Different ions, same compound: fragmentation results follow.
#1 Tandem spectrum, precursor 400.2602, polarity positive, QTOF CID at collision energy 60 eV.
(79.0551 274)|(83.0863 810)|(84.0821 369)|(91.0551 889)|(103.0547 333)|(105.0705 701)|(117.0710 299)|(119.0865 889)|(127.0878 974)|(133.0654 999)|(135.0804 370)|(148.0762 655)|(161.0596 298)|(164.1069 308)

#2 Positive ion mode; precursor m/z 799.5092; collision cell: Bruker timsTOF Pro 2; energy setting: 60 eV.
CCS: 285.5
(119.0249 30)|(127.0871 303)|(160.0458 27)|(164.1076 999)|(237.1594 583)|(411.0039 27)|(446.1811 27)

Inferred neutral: 399.2529 from 400.2602 as [M+H]+; 399.2510 from 799.5092 as [2M+H]+
What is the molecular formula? C23H33N3O3
List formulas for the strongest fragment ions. from the [2M+H]+ precursor, 237.1594 C13H21N2O2+; 164.1076 C10H14NO+; 127.0871 C6H11N2O+
Give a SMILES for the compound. CC1=C(c2ccco2)CN(C(=O)NC2CCN(C(=O)C3CCCCC3)CC2)CC1
